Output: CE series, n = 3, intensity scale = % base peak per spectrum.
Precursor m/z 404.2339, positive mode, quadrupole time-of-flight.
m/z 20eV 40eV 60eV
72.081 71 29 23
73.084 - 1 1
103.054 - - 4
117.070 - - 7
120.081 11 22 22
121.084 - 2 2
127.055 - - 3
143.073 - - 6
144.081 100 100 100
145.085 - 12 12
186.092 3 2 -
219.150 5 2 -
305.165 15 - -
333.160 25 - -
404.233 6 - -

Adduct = [M+H]+
Fragments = 333.160 C21H21N2O2+; 305.165 C20H21N2O+; 144.081 C10H10N+; 120.081 C8H10N+; 72.081 C4H10N+
Formula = C25H29N3O2
Smiles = CC(CC(=O)NC(Cc1ccccc1)C(=O)N1CCCC1)c1c[nH]c2ccccc12
